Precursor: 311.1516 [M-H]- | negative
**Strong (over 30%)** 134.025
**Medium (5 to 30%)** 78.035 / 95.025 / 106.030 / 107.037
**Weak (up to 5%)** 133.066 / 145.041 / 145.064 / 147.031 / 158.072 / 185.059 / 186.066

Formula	C17H20N4O2
Smiles	O=C(CC1CCNCC1)Nc1ccc(Oc2cnccn2)cc1
Name	2-(piperidin-4-yl)-N-[4-(pyrazin-2-yloxy)phenyl]acetamide
Instrument	Bruker timsTOF Pro 2
Collision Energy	60 eV
Ccs	185.6
